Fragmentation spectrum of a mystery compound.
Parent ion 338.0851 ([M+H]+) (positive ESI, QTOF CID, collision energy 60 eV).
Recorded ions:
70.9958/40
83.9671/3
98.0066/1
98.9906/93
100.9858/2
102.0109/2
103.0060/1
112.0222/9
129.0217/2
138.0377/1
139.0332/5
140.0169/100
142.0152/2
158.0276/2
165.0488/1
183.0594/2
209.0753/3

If [M+H]+ is correct, the neutral compound is 338.0851 - 1.0073 = 337.0778 Da.
Elemental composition C14H16ClN5OS (+4.2 ppm, RDBE 9), picked from 87 formulas within 10 ppm.
Product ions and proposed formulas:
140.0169 C6H6NOS+, loss of C8H11ClN4
139.0332 C6H7N2S+, loss of C8H10ClN3O
112.0222 C5H6NS+, loss of C9H11ClN4O
Structural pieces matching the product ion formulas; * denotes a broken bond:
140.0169 *C(=O)c1nc(C)sc1C
112.0222 *c1nc(C)sc1C
Pretty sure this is Cc1nc(C(=O)N2CCN(c3ncncc3Cl)CC2)c(C)s1 - formula checks out as C14H16ClN5OS.
